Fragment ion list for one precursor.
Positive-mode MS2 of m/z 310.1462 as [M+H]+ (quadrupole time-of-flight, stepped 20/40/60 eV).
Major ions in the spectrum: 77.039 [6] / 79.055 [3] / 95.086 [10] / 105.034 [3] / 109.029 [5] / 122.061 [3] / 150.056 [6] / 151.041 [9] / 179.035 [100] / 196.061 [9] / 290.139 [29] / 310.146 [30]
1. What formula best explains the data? C16H20FNO4
2. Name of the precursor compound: 2-(3-{[(3-fluorocyclohexyl)methyl]carbamoyl}phenoxy)acetic acid
3. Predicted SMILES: O=C(O)COc1cccc(C(=O)NCC2CCCC(F)C2)c1
